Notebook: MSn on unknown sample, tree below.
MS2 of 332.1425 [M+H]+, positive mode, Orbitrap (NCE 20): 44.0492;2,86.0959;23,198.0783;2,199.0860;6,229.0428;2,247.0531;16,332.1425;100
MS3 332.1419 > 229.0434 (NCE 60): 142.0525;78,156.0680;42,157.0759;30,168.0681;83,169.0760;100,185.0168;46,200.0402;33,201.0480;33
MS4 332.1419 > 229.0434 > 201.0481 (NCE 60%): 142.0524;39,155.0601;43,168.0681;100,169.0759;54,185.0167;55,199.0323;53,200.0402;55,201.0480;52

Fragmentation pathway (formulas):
C17H22N3O2S+ -(C5H13NO)-> C12H9N2OS+ -(CO)-> C11H9N2S+
{"formula": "C17H21N3O2S", "smiles": "CCCCN1CN(c2ccc(C)cc2)c2ncccc2S1(=O)=O", "name": "2-BUTYL-4-(4-METHYLPHENYL)-3,4-DIHYDRO-2H-PYRIDO[2,3-E][1,2,4]THIADIAZINE 1,1-DIOXIDE"}
